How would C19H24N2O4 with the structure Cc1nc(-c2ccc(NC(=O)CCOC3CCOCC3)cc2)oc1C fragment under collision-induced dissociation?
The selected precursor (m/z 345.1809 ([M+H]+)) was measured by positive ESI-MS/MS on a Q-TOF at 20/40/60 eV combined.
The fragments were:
120.045 / 20 [C7H6NO+], 187.088 / 20 [C11H11N2O+], 189.103 / 100 [C11H13N2O+], 190.097 / 23 [C12H14O2+], 201.103 / 20 [C12H13N2O+], 243.113 / 20 [C14H15N2O2+], 261.124 / 45 [C14H17N2O3+], 345.181 / 95 [C19H25N2O4+]
